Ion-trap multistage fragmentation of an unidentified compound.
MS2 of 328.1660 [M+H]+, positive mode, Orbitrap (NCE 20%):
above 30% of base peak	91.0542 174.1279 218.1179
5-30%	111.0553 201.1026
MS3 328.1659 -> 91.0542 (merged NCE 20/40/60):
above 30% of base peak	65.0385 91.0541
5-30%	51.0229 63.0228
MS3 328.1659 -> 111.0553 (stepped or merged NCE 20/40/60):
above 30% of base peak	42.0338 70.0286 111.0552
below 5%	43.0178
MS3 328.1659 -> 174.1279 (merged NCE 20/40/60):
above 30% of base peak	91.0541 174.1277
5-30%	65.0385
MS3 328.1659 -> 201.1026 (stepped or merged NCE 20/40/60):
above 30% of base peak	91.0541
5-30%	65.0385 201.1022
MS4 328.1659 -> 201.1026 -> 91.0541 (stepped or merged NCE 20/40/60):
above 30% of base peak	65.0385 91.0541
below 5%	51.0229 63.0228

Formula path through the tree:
C18H22N3O3+ -(C11H15N3O3)-> C7H7+
C18H22N3O3+ -(C13H15NO2)-> C5H7N2O+
C18H22N3O3+ -(C6H6N2O3)-> C12H16N+
formula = C18H21N3O3
smiles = Cc1nccc(OC2CCCN(C(=O)OCc3ccccc3)C2)n1
